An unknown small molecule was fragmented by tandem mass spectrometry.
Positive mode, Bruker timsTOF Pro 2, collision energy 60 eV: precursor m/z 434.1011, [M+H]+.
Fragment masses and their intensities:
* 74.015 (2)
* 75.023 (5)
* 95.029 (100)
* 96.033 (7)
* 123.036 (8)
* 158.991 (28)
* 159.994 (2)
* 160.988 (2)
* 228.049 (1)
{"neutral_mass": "433.0930", "precursor_ion": "C20H21FN3O3S2+", "fragments": "158.991 C6H4FO2S+, 95.029 C6H4F+, 75.023 C6H3+", "formula": "C20H20FN3O3S2", "rdbe": "12", "groups": "amide, nitrile, sulfonamide, thioether, benzene ring, pyrrolidine, aryl fluoride", "smiles": "N(C(=O)C1CCCN1S(=O)(=O)c1ccc(F)cc1)c1ccccc1SCCC#N"}
